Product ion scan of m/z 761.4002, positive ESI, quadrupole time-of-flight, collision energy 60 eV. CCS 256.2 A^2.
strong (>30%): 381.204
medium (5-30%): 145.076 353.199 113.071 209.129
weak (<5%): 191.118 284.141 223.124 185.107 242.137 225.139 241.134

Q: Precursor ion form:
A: [2M+H]+
Q: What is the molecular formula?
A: C20H24N6O2
Q: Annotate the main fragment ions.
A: 381.204 C20H25N6O2+; 284.141 C16H18N3O2+; 145.076 C9H9N2+
Q: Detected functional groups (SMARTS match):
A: amide; alcohol; benzene ring; imidazole
Q: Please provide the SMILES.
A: n1cc(CC(=O)NC2CC(Cn3ccnc3-c3ccccc3)CC2O)n(C)n1
